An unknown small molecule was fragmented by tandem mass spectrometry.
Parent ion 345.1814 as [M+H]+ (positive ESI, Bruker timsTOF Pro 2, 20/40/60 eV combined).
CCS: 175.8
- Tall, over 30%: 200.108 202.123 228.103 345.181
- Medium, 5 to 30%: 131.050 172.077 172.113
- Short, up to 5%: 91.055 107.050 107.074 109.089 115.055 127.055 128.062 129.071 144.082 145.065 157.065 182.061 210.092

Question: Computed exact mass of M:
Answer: 344.1736
Question: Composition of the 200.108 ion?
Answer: C13H14NO+
Question: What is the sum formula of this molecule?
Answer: C19H24N2O4
Question: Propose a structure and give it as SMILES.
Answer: c1ccc2c(c1)OC1(C=C2)CCCN(C(=O)NC2COCC2OC)C1
